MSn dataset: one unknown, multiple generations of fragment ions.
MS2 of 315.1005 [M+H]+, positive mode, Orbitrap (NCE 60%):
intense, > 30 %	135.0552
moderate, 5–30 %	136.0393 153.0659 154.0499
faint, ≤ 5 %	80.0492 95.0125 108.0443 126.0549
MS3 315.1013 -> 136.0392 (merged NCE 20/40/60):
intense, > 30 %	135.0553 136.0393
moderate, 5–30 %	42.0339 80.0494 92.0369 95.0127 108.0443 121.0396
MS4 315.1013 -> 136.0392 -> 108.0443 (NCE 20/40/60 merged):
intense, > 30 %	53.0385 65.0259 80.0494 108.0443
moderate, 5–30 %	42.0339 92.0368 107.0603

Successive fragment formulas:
C13H19N2O5S+ -(C6H13NO3S)-> C7H6NO2+ -(CO)-> C6H6NO+
Q: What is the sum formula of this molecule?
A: C13H18N2O5S
Q: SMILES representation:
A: C(C1CCCCO1)S(=O)(=O)NC(=O)c1ccc(=O)n(C)c1
